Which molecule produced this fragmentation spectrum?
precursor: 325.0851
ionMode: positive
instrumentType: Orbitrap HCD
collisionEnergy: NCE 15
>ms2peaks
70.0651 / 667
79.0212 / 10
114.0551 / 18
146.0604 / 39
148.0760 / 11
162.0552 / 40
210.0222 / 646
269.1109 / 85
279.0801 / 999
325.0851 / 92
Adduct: [M+H]+
Neutral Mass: 324.0780
Precursor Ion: C14H17N2O5S+
Fragments: 279.0801 C13H15N2O3S+, 210.0222 C9H8NO3S+, 70.0651 C4H8N+
Neutral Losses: CH2O2 (formic acid (or H2O + CO)) to 279.0801
Diagnostic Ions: 70.0651 = pyrrolinium (proline/pyrrolidine immonium)
Formula: C14H16N2O5S
Rdbe: 8
Groups: carboxylic acid, lactam, sulfonamide, benzene ring, pyrrolidine
Smiles: CN1C(=O)Cc2cc(S(=O)(=O)N3CCCC3C(=O)O)ccc21
